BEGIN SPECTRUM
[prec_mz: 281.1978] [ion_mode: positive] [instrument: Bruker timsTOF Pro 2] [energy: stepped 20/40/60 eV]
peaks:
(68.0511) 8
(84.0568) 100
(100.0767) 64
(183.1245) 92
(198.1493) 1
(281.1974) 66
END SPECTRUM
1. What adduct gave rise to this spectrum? [M+H]+
2. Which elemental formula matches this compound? C14H24N4O2
3. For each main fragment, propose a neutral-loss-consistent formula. 183.1245 C8H15N4O+; 100.0767 C5H10NO+; 84.0568 C3H6N3+; 68.0511 C4H6N+
4. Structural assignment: CCC(CC)C(=O)N1CC(OC)CC1c1nncn1C
5. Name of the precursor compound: 2-ethyl-1-[(2S,4R)-4-methoxy-2-(4-methyl-4H-1,2,4-triazol-3-yl)pyrrolidin-1-yl]butan-1-one
